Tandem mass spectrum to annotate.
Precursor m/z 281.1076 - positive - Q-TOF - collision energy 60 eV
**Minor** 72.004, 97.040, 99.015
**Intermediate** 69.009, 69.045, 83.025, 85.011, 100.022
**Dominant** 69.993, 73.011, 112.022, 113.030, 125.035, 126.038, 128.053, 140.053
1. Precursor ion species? [M+H]+
2. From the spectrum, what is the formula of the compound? C12H16N4O2S
3. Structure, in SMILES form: Cc1cc(NC(=O)NCC(C)c2ncc(C)s2)no1
4. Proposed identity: 3-(5-methyl-1,2-oxazol-3-yl)-1-[2-(5-methyl-1,3-thiazol-2-yl)propyl]urea
